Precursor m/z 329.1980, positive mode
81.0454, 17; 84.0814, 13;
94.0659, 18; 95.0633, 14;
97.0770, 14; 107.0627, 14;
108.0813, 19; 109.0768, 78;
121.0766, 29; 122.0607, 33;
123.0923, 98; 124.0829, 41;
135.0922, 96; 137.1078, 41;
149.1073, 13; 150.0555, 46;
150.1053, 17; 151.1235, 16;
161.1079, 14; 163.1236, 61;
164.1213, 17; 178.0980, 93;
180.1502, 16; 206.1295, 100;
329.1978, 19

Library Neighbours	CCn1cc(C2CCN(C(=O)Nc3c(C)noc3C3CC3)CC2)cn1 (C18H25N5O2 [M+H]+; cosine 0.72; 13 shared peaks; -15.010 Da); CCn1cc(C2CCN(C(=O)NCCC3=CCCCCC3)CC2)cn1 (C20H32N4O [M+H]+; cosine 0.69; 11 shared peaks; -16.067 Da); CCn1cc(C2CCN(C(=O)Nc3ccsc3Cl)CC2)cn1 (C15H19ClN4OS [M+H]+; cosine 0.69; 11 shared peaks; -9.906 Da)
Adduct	[M+H]+
Formula	C18H24N4O2
Fragments	206.1295 C11H16N3O+, 178.0980 C9H12N3O+, 163.1236 C10H15N2+, 150.0555 C8H8NO2+, 137.1078 C8H13N2+, 135.0922 C8H11N2+, 123.0923 C7H11N2+, 109.0768 C6H9N2+
Groups	amide, piperidine, pyrazole
Smiles	CCn1nccc1C1CCN(C(=O)c2noc3c2CCCC3)CC1
Instrument	Bruker timsTOF Pro 2
Collision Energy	40 eV
Ccs	188.3
